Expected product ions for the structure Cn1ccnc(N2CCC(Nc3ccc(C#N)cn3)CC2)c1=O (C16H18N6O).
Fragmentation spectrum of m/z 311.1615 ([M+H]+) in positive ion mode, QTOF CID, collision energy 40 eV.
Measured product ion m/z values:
192.114 240 C10H14N3O+
190.098 27 C10H12N3O+
177.090 49
175.087 48 C10H11N2O+
164.082 319 C8H10N3O+
163.088 38 C9H11N2O+
162.067 30 C8H8N3O+
158.072 27 C9H8N3+
150.067 40 C7H8N3O+
138.067 999 C6H8N3O+
136.051 36 C6H6N3O+
126.067 66 C5H8N3O+
111.056 156 C5H7N2O+
109.040 37 C5H5N2O+
83.060 40 C4H7N2+
Collision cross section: 174.1
